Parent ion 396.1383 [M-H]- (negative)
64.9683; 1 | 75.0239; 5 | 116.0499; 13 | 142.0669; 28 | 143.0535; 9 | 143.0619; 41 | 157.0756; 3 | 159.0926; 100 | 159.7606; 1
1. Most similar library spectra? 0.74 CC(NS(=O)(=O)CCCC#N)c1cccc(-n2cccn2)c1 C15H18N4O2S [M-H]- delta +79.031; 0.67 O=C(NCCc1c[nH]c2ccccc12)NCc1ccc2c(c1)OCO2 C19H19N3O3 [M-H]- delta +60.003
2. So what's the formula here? C21H23N3O3S
3. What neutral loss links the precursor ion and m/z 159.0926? C11H11NO3S
4. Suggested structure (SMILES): CC(NS(=O)(=O)CCc1ccc2c(c1)CCO2)c1cccc(-n2cccn2)c1
5. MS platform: Bruker timsTOF Pro 2
6. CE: 60 eV
7. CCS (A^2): 198.4
